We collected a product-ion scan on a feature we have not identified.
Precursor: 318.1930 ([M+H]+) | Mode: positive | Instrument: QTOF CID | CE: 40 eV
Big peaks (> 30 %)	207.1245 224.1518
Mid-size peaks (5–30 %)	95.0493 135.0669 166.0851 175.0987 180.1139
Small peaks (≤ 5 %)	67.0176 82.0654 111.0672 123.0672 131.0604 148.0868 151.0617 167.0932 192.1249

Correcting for [M+H]+, the parent compound comes out at 318.1930 - 1.0073 = 317.1857 Da.
Mass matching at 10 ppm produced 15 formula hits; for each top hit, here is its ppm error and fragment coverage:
C16H23N5O2 +1.7 ppm, 100%
C14H28N3O3P -3.5 ppm, 97%
C14H22F3N5 +9.4 ppm, 88%
best_formula=C16H23N5O2 ppm_error=+1.7 rdbe=8
Main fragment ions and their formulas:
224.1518 C10H18N5O+, loss of C6H6O
207.1245 C10H15N4O+, loss of C6H9NO
180.1139 C9H14N3O+, loss of C7H10N2O
175.0987 C9H11N4+, loss of C7H13NO2
166.0851 C9H12NO2+, loss of C7H12N4
148.0868 C8H10N3+, loss of C8H14N2O2
135.0669 C6H7N4+, loss of C10H17NO2
111.0672 C4H7N4+, loss of C12H17NO2
95.0493 C6H7O+, loss of C10H17N5O
Which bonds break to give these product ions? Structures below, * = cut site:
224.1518 *NCC1CC(OC)CN1c1cc(N)ncn1
207.1245 *CC1CC(OC)CN1c1cc(N)ncn1
180.1139 *c1cc(N2CC(OC)CC2*)ncn1
175.0987 *CC1CC(*)CN1c1cc(N)ncn1
Answer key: N-{[(2R,4R)-1-(6-aminopyrimidin-4-yl)-4-methoxypyrrolidin-2-yl]methyl}-2-cyclobutylideneacetamide (C16H23N5O2); SMILES COC1CC(CNC(=O)C=C2CCC2)N(c2cc(N)ncn2)C1
